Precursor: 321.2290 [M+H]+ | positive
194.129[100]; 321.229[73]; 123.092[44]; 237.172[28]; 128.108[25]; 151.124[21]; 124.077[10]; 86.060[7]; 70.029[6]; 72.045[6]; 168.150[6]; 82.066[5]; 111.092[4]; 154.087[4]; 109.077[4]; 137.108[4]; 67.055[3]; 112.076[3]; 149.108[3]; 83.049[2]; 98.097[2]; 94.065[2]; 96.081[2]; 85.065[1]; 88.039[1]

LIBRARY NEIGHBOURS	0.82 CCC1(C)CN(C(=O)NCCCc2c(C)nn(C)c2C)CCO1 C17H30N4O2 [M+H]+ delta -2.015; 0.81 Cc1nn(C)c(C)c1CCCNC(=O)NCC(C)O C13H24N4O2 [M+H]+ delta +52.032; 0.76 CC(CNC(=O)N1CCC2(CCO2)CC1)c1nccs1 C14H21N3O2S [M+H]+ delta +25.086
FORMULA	C17H28N4O2
PRECURSOR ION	C17H29N4O2+
FRAGMENTS	237.172 C12H21N4O+, 194.129 C10H16N3O+, 151.124 C9H15N2+, 128.108 C7H14NO+, 123.092 C7H11N2+
SMILES	Cc1nn(C)c(C)c1CCCNC(=O)N1CCOCC1C1CC1
INSTRUMENT	Bruker timsTOF Pro 2
COLLISION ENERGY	20/40/60 eV combined
CCS	176.6
